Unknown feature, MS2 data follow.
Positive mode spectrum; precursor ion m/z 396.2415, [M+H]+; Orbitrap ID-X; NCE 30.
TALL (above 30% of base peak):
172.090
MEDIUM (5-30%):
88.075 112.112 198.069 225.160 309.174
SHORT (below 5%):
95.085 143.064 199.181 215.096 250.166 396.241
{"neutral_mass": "395.2355", "precursor_ion": "C19H34N5O2S+", "fragments": "309.174 C15H25N4OS+; 225.160 C12H21N2O2+; 198.069 C8H12N3OS+; 172.090 C7H14N3S+; 88.075 C4H10NO+", "neutral_losses": "C4H9NO (morpholine) to 309.174", "formula": "C19H33N5O2S", "rdbe": "6", "groups": "tertiary amine, urea, morpholine", "smiles": "CC(C)(C)c1nnc(CNC(=O)NCC2(N3CCOCC3)CCCCC2)s1"}
